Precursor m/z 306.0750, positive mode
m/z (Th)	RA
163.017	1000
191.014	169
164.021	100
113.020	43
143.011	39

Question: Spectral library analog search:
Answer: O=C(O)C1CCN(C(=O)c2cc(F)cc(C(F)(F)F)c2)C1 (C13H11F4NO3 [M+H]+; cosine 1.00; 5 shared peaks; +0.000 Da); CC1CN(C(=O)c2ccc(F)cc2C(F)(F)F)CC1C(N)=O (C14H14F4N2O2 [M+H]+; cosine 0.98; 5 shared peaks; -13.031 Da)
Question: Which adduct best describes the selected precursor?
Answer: [M+H]+
Question: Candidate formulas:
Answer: C13H11F4NO3 (+0.7 ppm), C8H15ClF3N5S (-3.8 ppm), C9H13FN5O4P (-3.9 ppm); 58 CHNOPSFCl formulas within 10 ppm
Question: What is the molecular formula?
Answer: C13H11F4NO3
Question: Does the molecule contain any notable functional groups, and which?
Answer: carboxylic acid; amide; benzene ring; pyrrolidine; trifluoromethyl; aryl fluoride
Question: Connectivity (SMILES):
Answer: O=C(O)C1CCCN1C(=O)c1cc(F)cc(C(F)(F)F)c1
Question: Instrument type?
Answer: Bruker timsTOF Pro 2
Question: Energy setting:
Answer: 60 eV
Question: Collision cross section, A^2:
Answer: 162.5
